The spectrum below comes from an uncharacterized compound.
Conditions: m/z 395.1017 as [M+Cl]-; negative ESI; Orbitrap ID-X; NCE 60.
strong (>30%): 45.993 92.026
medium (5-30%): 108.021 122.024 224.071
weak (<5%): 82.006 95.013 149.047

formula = C18H20N2O6
groups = ester, methoxy, nitro, benzene ring
smiles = CCOC(=O)C1=C(C)NC(C)=C(C(=O)OC)C1c1cccc([N+](=O)[O-])c1
name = nitrendipine
